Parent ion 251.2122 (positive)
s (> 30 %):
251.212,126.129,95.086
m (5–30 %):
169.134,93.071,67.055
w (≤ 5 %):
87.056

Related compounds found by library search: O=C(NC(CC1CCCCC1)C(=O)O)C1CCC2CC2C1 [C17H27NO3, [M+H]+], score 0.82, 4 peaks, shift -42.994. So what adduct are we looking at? [M+H-H2O]+. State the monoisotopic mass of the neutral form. 268.2151. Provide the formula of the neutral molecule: C15H28N2O2. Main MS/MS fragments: 169.134 C9H17N2O+; 126.129 C8H16N+; 95.086 C7H11+; 93.071 C7H9+; 67.055 C5H7+. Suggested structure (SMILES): CC(NC(=O)N(C)CC1CCCCC1O)C1CCC1. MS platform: Bruker timsTOF Pro 2. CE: 20/40/60 eV combined. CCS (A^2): 162.2.
